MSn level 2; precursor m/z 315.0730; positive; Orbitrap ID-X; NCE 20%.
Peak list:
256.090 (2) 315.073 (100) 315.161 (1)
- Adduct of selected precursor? [M+H]+
- Monoisotopic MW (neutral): 314.0660
- What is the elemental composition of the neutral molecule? C15H14N4S2
- Rings/DBs: 11
- Functional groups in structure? thiophene, pyrimidine
- Compound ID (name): 4-[(4,6-dimethyl-2-pyrimidinyl)sulfanyl]-6,7-dihydro-5H-cyclopenta[4,5]thieno[2,3-d]pyrimidine
- Deduced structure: Cc1cc(C)nc(Sc2ncnc3sc4c(c23)CCC4)n1
